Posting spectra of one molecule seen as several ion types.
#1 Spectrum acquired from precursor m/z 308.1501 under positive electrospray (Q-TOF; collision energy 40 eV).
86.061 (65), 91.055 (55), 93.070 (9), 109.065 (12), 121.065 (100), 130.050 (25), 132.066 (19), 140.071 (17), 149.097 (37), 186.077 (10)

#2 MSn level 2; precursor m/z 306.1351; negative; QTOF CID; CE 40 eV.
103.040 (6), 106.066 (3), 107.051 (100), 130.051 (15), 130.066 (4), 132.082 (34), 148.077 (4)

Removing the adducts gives 307.1428 from 308.1501 as [M+H]+; 307.1424 from 306.1351 as [M-H]-.
State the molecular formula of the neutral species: C16H21NO5. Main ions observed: from the [M-H]- precursor, 132.082 C9H10N-, 130.066 C9H8N-, 130.051 C5H8NO3-, 107.051 C7H7O-, 103.040 C4H7O3-. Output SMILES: C(=O)(O)C1CN(C(=O)C(CC)Oc2cccc(C)c2)CCO1.
